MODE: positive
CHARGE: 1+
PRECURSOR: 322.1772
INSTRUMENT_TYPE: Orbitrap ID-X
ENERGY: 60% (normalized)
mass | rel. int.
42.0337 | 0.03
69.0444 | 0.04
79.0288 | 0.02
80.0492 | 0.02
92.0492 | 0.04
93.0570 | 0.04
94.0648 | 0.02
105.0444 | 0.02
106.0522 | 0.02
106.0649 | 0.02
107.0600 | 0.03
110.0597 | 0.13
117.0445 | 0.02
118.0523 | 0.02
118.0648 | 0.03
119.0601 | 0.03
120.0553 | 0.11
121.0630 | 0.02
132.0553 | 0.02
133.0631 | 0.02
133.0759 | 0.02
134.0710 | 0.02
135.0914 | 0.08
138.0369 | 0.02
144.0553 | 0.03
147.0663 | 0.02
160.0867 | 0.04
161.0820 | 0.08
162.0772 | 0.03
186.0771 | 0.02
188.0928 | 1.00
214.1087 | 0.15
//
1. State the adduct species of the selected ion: [M+H]+
2. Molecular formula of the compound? C17H19N7
3. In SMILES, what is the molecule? C1CN(Cc2ccccn2)CCN1c1ccc(-n2cccn2)nn1
